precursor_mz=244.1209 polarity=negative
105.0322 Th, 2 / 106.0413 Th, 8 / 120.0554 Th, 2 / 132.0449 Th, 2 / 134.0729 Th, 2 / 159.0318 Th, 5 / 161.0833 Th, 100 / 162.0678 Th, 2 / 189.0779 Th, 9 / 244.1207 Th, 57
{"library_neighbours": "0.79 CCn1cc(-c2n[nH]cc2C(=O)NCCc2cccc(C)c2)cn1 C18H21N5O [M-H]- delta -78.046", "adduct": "[M-H]-", "neutral_mass": "245.1277", "formula": "C12H15N5O", "fragments": "189.0779 C9H9N4O-, 161.0833 C8H9N4-, 159.0318 C7H3N4O-, 106.0413 C5H4N3-", "smiles": "c1(-c2cnn(CC)c2)n[nH]cc1C(=O)NC1CC1", "instrument": "Bruker timsTOF Pro 2", "collision_energy": "20 eV", "ccs": "163.8"}
